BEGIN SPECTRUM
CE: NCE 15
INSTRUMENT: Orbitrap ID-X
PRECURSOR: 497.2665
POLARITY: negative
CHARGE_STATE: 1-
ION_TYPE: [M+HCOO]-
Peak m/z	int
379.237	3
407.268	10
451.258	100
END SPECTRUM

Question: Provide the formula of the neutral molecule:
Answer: C27H36N2O4
Question: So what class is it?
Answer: Organoheterocyclic compounds > Piperidines > Phenylpiperidines
Question: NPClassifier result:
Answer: Terpenoids > Diterpenoids > Abietane diterpenoids
Question: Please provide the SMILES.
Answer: C(=O)(Cc1ccc(C(=O)O)c(OCC)c1)NC(CC(C)C)c1ccccc1N1CCCCC1
Question: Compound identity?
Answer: Repaglinide
